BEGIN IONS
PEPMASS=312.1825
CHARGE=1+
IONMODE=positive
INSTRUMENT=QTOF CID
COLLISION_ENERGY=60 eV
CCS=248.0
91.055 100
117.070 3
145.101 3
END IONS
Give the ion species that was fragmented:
[M+H]+
Candidate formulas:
C9H23ClFN9 (+1.0 ppm), C17H21N5O (+2.0 ppm), C13H27ClFN3O2 (-7.6 ppm); 21 CHNOPSFCl formulas within 10 ppm
What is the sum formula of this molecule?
C17H21N5O
Interpreted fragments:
145.101 C11H13+, 91.055 C7H7+
Key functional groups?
amide, benzene ring, pyrrolidine
Deduced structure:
O=C(N1CCC(c2nn[nH]n2)C1)C1(c2ccccc2)CCCC1
